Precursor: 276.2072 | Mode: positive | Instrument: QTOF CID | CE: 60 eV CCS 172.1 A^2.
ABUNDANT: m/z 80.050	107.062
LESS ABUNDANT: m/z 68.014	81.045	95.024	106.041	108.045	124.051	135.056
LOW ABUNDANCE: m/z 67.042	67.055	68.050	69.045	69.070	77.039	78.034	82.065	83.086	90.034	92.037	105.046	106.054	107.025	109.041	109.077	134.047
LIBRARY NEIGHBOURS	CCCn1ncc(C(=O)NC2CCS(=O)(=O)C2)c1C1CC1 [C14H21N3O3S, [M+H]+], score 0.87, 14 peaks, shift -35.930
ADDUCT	[M+H]+
FORMULA	C16H25N3O
FRAGMENTS	135.056 C7H7N2O+; 107.062 C6H7N2+; 95.024 C4H3N2O+; 81.045 C4H5N2+; 80.050 C5H6N+
GROUPS	amide; pyrazole
SMILES	CCCCC1CCCC1NC(=O)c1c[nH]nc1C1CC1
